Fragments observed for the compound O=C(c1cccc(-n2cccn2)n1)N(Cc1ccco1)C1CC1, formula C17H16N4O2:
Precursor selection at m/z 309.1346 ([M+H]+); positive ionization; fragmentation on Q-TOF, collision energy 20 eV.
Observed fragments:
81.034, 100 "C5H5O+"; 121.065, 6 "C8H9O+"; 172.050, 6 "C9H6N3O+"; 291.123, 2 "C17H15N4O+"
